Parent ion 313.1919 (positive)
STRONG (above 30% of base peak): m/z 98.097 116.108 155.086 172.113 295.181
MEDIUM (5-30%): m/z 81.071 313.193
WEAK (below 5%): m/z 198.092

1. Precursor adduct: [M+H]+
2. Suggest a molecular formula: C19H24N2O2
3. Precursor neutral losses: H2O (water) to 295.181
4. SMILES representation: O=C(NCCc1cccc2ccccc12)NCC1CCCC1O
5. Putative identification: 3-[(2-hydroxycyclopentyl)methyl]-1-[2-(naphthalen-1-yl)ethyl]urea
6. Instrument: Bruker timsTOF Pro 2
7. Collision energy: 20 eV
8. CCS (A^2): 167.4
